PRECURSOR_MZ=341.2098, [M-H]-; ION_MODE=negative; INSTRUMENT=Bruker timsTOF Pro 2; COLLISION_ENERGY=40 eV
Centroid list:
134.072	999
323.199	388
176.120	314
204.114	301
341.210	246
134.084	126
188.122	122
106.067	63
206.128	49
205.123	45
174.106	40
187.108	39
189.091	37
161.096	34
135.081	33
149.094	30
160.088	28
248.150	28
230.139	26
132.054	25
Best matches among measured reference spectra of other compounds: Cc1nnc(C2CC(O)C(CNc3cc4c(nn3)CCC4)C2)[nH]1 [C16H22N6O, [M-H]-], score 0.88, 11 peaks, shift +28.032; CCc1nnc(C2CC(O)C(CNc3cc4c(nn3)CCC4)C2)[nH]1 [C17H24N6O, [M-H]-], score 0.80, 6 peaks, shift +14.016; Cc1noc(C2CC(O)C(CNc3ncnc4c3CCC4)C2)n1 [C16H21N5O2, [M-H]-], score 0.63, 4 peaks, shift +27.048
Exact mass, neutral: 342.2168
Which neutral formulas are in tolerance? C18H26N6O (+0.8 ppm), C15H27FN6O2 (-2.6 ppm), C16H31N4O2P (-4.1 ppm), C17H33F3OS (-9.8 ppm); 27 CHNOPSFCl formulas within 10 ppm
MolecularFormula: C18H26N6O
Propose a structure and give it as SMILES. CC(C)c1nnc(C2CC(O)C(CNc3cc4c(nn3)CCC4)C2)[nH]1
